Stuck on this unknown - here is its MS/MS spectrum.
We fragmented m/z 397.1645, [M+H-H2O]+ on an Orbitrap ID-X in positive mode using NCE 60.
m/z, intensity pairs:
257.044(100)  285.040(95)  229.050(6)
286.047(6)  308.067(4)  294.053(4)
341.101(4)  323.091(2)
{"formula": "C23H26O7", "groups": "phenol, alcohol, benzene ring, prenyl", "smiles": "CC(C)=CCc1c(O)cc2oc3cc(O)c(O)c(CCC(C)(C)O)c3c(=O)c2c1O", "name": "Garcinone C"}
